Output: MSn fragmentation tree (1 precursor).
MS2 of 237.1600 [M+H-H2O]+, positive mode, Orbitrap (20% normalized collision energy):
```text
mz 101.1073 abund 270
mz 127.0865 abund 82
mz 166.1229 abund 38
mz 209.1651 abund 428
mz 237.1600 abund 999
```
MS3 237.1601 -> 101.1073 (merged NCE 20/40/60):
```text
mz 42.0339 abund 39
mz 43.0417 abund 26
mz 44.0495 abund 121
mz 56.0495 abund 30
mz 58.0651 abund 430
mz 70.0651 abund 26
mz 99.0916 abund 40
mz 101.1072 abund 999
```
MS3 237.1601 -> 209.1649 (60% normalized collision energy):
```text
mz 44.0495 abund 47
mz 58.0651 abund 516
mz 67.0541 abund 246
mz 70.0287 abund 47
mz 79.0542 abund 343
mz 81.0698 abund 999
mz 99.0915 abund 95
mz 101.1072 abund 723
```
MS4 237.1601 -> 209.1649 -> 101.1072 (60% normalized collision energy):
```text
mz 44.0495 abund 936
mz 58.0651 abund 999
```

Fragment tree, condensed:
C13H21N2O2+ -(C8H8O2)-> C5H13N2+
C13H21N2O2+ -(CO)-> C12H21N2O+ -(C7H8O)-> C5H13N2+
FORMULA: C13H22N2O3
SMILES: N1(C(=O)CC2(C(=O)O)CCCC2)CCN(C)CC1
